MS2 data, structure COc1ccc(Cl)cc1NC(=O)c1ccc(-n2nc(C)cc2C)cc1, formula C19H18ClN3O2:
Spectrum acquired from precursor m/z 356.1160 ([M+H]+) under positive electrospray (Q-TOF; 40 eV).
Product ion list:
small: [130.0657 / 168.9927 [C7H4ClNO2+]]
medium: [171.0918 [C11H11N2+] / 312.0904 [C17H15ClN3O+] / 313.0978 / 324.0904 [C18H15ClN3O+] / 356.1168 [C19H19ClN3O2+]]
large: [172.0998 [C11H12N2+] / 199.0869 [C12H11N2O+]]
Collision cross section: 196.1
